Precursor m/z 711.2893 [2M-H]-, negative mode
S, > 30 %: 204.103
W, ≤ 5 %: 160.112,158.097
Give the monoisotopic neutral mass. 356.1485. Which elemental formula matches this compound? C18H20N4O4. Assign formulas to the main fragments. 204.103 C12H14NO2-; 160.112 C11H14N-; 158.097 C11H12N-. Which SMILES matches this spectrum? COc1cc(NC(=O)N2CCC(c3ccccc3C(=O)O)CC2)ncn1. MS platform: Bruker timsTOF Pro 2. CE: 60 eV. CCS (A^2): 271.4.
